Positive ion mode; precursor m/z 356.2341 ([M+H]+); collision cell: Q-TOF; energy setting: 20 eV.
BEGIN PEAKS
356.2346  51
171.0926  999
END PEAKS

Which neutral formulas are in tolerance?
C21H29N3O2 (+2.4 ppm), C15H31F2N3O4 (-4.1 ppm), C19H28F3N3 (+9.3 ppm); 31 CHNOPSFCl formulas within 10 ppm
Predicted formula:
C21H29N3O2
Assigned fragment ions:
171.0926 C11H11N2+
In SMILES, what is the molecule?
c1(-n2cc(CNCC3CCC4(CCOCC4)C3O)c(C)n2)ccccc1
Record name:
2-({[(3-methyl-1-phenyl-1H-pyrazol-4-yl)methyl]amino}methyl)-8-oxaspiro[4.5]decan-1-ol
